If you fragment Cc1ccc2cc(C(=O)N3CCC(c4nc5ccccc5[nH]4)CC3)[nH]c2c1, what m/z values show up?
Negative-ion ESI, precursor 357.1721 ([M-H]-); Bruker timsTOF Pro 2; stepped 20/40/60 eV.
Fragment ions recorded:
strong (>30%): 357.1723 200.1196
medium (5-30%): 198.1036 143.0618 130.0663 171.0929
weak (<5%): 173.0717 156.0689 183.0928 130.0539
CCS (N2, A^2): 189.8
